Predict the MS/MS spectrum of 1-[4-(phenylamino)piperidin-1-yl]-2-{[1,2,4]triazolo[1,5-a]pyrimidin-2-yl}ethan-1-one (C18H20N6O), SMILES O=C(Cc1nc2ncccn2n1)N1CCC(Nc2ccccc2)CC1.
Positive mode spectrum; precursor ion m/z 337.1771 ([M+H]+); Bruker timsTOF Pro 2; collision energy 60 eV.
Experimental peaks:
79.029:56.0;84.081:17.4 (C5H10N+);106.040:98.8;133.051:100.0 (C6H5N4+);161.046:55.0 (C7H5N4O+)
